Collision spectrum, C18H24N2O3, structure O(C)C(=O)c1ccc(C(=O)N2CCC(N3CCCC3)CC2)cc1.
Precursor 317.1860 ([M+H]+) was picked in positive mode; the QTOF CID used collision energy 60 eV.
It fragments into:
m/z	135.045	163.042	103.018	120.021	119.013	75.023	77.039	107.050	92.026	74.015	105.034	79.055
height	1000	866	717	365	233	189	181	51	41	29	25	25
ann	C8H7O2+	-	C7H3O+	C7H4O2+	C7H3O2+	C6H3+	C6H5+	C7H7O+	C6H4O+	C6H2+	C7H5O+	C6H7+
